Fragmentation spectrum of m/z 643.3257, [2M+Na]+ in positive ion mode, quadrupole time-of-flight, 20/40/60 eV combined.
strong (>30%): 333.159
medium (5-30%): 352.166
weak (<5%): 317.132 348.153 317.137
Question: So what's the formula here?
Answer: C16H23FN2O3
Question: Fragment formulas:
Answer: 333.159 C16H23FN2NaO3+
